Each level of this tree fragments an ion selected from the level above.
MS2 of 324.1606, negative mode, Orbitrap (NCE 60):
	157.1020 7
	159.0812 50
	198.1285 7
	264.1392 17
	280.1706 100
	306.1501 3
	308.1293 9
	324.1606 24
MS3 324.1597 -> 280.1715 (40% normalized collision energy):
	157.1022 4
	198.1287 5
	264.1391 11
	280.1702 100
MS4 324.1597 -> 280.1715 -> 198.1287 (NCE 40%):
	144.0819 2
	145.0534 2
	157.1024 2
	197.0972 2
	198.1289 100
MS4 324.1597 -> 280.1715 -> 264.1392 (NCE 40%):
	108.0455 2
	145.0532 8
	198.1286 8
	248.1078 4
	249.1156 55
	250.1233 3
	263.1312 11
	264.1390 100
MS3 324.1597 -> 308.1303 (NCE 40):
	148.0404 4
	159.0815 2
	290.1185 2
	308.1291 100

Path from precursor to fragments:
C20H22NO3- -(CO2)-> C19H22NO- -(C5H6O)-> C14H16N-
C20H22NO3- -(CO2)-> C19H22NO- -(CH4)-> C18H18NO-
C20H22NO3- -(CH4)-> C19H18NO3-
Give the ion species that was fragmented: [M-H]-
What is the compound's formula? C20H23NO3
Candidate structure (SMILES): c1(=O)c2c([nH]c(O)c1-c1c(C)cc(C)cc1C)CC(C)(C)CC2=O
